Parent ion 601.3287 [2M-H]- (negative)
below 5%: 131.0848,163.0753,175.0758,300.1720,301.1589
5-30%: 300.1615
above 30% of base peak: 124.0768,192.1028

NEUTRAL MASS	301.1678
FORMULA	C18H23NO3
FRAGMENTS	300.1615 C18H22NO3-, 192.1028 C11H14NO2-, 163.0753 C10H11O2-, 124.0768 C7H10NO-
SMILES	Cc1cccc(CC(CNC(=O)CC2C=CCC2)C(=O)O)c1
NAME	3-[2-(cyclopent-2-en-1-yl)acetamido]-2-[(3-methylphenyl)methyl]propanoic acid
INSTRUMENT	Bruker timsTOF Pro 2
COLLISION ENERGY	60 eV
CCS	250.3
